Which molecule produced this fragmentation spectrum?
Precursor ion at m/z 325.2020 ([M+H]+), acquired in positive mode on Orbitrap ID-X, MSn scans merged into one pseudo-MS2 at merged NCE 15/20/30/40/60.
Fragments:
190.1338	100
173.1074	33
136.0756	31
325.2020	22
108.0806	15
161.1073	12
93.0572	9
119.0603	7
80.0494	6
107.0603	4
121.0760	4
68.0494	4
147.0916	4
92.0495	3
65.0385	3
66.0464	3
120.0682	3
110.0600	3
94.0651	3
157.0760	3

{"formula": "C19H24N4O", "smiles": "CC(C)c1[nH]ccc1C(=O)N1Cc2ncccc2N2CCCC2C1"}
